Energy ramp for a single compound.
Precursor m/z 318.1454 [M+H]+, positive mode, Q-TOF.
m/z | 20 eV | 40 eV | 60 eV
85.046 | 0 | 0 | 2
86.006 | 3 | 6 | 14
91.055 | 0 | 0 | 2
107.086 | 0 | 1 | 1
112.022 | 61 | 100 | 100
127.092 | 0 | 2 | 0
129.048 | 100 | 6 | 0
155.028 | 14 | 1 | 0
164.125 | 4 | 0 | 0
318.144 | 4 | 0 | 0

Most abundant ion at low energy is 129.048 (C5H9N2S+); at high energy it is 112.022 (C5H6NS+).
{"formula": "C14H21F2N3OS", "smiles": "C(C)(NC(=O)NC(C)c1nccs1)C1CCC(F)(F)CC1"}
